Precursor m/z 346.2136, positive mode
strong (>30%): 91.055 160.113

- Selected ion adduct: [M+H]+
- Enter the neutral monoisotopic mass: 345.2052
- Suggest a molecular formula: C19H27N3O3
- Any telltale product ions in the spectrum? 91.055 = benzyl/tropylium
- Structural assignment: NC(=O)C1(CNC(=O)C2CCCN2Cc2ccccc2)CCOCC1
- Name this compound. 1-benzyl-N-[(4-carbamoyloxan-4-yl)methyl]pyrrolidine-2-carboxamide
- Which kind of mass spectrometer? Bruker timsTOF Pro 2
- CE: 40 eV
- Collision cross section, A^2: 185.0
